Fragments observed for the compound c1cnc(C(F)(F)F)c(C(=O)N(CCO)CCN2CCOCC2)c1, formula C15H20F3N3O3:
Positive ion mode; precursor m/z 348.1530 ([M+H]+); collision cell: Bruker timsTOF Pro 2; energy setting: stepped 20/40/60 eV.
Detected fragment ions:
-----
[131.0244 123]
[146.0216 174]
[151.0306 125]
[174.0165 218]
[177.0462 237]
[217.0587 144]
[261.0855 999]
[348.1536 355]
-----
Ion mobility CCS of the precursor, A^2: 170.4
